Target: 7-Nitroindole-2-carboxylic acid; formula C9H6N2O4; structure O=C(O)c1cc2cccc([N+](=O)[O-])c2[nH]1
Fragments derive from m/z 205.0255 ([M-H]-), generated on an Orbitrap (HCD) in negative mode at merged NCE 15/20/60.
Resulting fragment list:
S (30-100%) at m/z 161.0355 [C8H5N2O2-].
M (5-30%) at m/z 45.9930 [NO2-], 114.0345 [C8H4N-], 131.0373 [C8H5NO-], 205.0252 [C9H5N2O4-].
W (0-5%) at m/z 115.0424 [C8H5N-].
